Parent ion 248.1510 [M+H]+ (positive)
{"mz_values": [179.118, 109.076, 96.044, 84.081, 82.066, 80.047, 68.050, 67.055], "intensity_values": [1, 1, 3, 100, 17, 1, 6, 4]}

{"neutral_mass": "247.1433", "formula": "C12H17N5O", "fragments": "84.081 C5H10N+; 82.066 C5H8N+; 68.050 C4H6N+", "smiles": "N#CCCCC(=O)N1CCCC1Cn1ccnn1", "instrument": "Bruker timsTOF Pro 2", "collision_energy": "60 eV", "ccs": "148.8"}
